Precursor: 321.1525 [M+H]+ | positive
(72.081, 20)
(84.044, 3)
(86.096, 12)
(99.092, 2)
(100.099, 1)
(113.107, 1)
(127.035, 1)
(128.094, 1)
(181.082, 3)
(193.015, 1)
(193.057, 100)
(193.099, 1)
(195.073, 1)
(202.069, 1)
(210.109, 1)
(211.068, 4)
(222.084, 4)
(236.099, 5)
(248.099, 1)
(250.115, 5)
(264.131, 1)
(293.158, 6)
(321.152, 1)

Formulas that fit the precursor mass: C8H20ClF3N8 (+0.2 ppm), C16H18F2N4O (+1.1 ppm), C15H25FO4S (-1.7 ppm); 16 CHNOPSFCl formulas within 5 ppm
Composition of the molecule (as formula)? C16H18F2N4O
Unsaturation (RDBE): 9
Resolved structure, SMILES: CC1CN(Cc2ccn(-c3c(F)cccc3F)n2)CC(=O)N1C
Instrument: Orbitrap ID-X
Which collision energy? NCE 30
